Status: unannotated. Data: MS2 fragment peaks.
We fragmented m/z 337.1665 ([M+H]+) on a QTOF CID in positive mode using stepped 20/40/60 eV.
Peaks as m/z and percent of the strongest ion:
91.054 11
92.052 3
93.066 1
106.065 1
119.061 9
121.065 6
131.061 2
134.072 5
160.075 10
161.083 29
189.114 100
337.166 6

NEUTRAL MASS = 336.1586
PRECURSOR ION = C19H21N4O2+
FRAGMENTS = 189.114 C10H13N4+; 161.083 C8H9N4+; 91.054 C7H7+
DIAGNOSTIC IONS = 91.054 = benzyl/tropylium
FORMULA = C19H20N4O2
RDBE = 12
GROUPS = amide; methoxy; benzene ring
SMILES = CCn1cnnc1-c1ccccc1NC(=O)Cc1ccccc1OC
